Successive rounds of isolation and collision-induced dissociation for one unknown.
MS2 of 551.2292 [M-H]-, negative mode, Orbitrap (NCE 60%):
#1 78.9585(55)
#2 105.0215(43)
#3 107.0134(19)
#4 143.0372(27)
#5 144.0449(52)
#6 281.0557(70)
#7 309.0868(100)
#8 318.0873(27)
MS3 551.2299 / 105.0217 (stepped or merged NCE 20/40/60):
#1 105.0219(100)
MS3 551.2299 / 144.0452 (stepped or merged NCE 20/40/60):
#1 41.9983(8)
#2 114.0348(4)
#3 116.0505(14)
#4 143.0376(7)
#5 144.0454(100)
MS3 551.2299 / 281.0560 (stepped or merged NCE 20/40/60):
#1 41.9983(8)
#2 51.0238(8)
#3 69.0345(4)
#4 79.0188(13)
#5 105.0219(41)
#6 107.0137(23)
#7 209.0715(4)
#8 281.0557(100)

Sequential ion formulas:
C32H31N4O5-, minus C26H28N3O4 gives C6H3NO-
C32H31N4O5-, minus C23H25N3O4 gives C9H6NO-
C32H31N4O5-, minus C17H22N2O gives C15H9N2O4-
1. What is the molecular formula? C32H32N4O5
2. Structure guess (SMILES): Cc1ccc(NC(=O)c2ccc3c(c2)OCCO3)cc1NC(=O)c1ccc2nc(OCCN3CCCC3)ccc2c1
